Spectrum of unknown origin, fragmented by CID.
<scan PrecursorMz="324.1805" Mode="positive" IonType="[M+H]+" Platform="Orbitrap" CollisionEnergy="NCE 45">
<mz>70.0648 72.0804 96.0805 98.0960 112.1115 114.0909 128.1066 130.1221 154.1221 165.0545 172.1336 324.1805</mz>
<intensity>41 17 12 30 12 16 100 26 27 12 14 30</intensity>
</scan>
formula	C17H25NO5
smiles	COC(=O)c1ccc(OCC(O)CN2CC(C)OC(C)C2)cc1
